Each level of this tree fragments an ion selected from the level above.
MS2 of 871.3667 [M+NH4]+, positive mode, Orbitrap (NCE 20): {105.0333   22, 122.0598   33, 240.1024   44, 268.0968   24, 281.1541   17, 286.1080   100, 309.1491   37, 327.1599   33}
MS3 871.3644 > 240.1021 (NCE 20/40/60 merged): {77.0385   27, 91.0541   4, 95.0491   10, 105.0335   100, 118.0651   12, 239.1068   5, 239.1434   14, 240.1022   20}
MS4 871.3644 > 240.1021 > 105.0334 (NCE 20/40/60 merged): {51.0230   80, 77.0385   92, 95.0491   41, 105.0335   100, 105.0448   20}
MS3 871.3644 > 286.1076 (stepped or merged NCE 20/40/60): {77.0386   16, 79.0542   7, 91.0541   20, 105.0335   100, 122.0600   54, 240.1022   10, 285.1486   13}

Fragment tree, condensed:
C47H55N2O14+ -(C32H41NO12)-> C15H14NO2+ -(C8H9NO)-> C7H5O+
C47H55N2O14+ -(C31H39NO10)-> C16H16NO4+
Predicted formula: C47H51NO14. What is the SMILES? O=C(OC1CC2(O)C(OC(=O)c3ccccc3)C3C4(OC(C)=O)COC4CC(O)C3(C)C(=O)C(OC(C)=O)C(=C1C)C2(C)C)C(O)C(NC(=O)c1ccccc1)c1ccccc1.
